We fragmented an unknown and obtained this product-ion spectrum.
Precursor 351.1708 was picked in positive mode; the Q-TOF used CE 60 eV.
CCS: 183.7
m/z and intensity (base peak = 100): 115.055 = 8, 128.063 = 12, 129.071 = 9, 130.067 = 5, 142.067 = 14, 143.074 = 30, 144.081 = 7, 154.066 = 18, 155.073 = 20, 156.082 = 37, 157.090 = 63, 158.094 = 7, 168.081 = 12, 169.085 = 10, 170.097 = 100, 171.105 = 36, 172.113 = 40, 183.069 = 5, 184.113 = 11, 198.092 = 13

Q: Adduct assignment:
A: [M+H]+
Q: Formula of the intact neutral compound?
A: C21H22N2O3
Q: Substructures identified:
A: amide; benzene ring; pyridine; morpholine; furan
Q: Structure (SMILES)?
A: CCc1nc2ccccc2c(C(=O)N2CCOC(c3ccco3)C2)c1C
